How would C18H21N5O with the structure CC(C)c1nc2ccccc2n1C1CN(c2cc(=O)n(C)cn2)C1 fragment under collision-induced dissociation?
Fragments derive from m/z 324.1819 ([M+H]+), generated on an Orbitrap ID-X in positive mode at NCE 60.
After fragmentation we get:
164.0814,0.25 C8H10N3O+
123.0548,0.21 C6H7N2O+
109.0392,1.00 C5H5N2O+
71.0600,0.15
56.0492,0.25 C3H6N+
44.0493,0.19 C2H6N+
42.0336,0.81 C2H4N+
